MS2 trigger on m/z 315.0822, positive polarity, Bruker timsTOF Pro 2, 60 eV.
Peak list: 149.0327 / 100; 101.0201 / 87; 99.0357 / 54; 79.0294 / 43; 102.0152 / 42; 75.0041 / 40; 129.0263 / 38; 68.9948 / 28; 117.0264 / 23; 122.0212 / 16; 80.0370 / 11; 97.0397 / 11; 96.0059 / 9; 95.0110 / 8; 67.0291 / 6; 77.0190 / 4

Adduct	[M+H]+
Formula	C11H9F3N6O2
Smiles	Cc1nc(Cc2noc(Cn3ccc(C(F)(F)F)n3)n2)no1
Name	5-methyl-3-[(5-{[3-(trifluoromethyl)-1H-pyrazol-1-yl]methyl}-1,2,4-oxadiazol-3-yl)methyl]-1,2,4-oxadiazole
